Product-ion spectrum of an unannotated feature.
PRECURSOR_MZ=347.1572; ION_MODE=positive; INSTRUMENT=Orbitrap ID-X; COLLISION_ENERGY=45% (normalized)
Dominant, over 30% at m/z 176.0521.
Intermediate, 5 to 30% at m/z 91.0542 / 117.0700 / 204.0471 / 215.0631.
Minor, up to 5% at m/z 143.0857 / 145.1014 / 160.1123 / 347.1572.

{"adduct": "[M+H]+", "formula": "C19H20F2N2O2", "smiles": "O=C(c1cc(OCC(F)F)ccn1)N1CCC(Cc2ccccc2)C1"}
